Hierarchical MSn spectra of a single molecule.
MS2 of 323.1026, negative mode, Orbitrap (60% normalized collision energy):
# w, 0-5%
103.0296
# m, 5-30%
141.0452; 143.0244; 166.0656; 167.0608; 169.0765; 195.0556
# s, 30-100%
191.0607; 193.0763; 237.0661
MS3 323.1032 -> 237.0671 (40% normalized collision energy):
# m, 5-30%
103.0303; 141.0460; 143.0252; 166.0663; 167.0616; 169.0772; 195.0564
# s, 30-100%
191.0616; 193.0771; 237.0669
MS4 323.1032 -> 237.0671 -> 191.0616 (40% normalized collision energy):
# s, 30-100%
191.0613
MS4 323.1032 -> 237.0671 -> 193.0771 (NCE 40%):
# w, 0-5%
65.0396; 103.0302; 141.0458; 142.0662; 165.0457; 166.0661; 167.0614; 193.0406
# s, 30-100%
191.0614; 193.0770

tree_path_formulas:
C18H15N2O4- -(C4H6O2)-> C14H9N2O2- -(CH2O2)-> C13H7N2-
C18H15N2O4- -(C4H6O2)-> C14H9N2O2- -(CO2)-> C13H9N2-
adduct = [M-H]-
formula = C18H16N2O4
name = 2-{[5-(5-cyanopyridin-3-yl)-2,3-dihydro-1-benzofuran-6-yl]oxy}-2-methylpropanoic acid
smiles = CC(C)(Oc1cc2c(cc1-c1cncc(C#N)c1)CCO2)C(=O)O
